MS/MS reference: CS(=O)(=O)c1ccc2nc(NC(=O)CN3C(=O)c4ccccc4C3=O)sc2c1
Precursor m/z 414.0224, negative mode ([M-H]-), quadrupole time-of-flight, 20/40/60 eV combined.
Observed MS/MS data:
146.025 16 C8H4NO2-
148.010 48 C7H4N2S-
211.972 4
226.996 77
335.038 8 C17H9N3O3S-
414.023 100 C18H12N3O5S2-
